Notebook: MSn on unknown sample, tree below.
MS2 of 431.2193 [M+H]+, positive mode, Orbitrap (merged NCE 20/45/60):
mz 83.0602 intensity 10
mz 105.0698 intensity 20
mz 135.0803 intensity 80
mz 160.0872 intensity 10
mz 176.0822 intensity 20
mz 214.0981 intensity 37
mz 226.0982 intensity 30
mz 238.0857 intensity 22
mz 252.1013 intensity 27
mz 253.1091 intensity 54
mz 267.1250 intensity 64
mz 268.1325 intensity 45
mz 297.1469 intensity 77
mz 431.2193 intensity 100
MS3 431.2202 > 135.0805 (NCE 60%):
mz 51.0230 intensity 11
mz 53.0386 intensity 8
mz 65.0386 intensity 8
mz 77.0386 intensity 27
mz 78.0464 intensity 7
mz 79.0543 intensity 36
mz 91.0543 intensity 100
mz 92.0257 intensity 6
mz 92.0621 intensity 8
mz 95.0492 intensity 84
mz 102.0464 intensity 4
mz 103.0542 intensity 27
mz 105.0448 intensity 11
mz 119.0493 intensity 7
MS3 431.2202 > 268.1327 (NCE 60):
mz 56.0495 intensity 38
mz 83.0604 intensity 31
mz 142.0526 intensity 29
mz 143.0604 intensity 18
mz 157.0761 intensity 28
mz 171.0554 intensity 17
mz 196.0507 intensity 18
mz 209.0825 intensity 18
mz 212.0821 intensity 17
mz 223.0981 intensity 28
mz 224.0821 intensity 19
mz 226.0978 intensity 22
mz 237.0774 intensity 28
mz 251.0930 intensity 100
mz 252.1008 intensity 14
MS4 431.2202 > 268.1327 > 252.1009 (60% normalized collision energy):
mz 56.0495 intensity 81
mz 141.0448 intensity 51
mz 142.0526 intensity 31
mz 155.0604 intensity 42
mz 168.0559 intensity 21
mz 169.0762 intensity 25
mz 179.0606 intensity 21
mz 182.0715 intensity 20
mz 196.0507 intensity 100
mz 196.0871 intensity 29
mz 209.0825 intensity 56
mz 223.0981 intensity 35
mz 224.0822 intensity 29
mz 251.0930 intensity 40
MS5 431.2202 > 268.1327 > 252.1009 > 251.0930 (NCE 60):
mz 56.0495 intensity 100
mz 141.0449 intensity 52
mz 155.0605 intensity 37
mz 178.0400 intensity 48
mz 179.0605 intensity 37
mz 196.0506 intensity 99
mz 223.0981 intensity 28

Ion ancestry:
C24H27N6O2+ -(C15H16N6O)-> C9H11O+
Question: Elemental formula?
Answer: C24H26N6O2
Question: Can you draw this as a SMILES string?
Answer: COc1ccc(C(C)Nc2nnc(-c3ccc(-n4cnc(C)c4)c(OC)n3)cc2C)cc1
Question: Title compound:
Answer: A beta 42-IN-2
